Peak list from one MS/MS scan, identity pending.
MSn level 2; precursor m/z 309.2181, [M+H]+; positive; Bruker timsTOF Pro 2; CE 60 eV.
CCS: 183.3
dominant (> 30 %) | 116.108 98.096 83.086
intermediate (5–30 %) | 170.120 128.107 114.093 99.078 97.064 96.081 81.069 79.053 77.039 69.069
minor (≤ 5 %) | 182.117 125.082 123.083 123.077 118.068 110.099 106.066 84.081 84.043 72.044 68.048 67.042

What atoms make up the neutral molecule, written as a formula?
C17H28N2O3
Structural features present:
amide, alcohol, pyrrolidine
Report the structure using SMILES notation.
O=C(C1CN(C(=O)C2CCCCC2)C1)N1CCC(CCO)C1
